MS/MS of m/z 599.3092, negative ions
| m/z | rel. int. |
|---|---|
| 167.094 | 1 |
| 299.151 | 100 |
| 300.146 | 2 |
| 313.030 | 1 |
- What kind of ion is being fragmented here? [2M-H]-
- Deduce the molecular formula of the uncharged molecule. C16H20N4O2
- Major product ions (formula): 299.151 C16H19N4O2-
- Functional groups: amide; benzene ring; piperidine
- Structure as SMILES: O=C(CCc1ccccc1)N1CCC(c2nc(=O)[nH][nH]2)CC1
- MS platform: Bruker timsTOF Pro 2
- Collision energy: 20 eV
- Collision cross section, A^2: 266.2
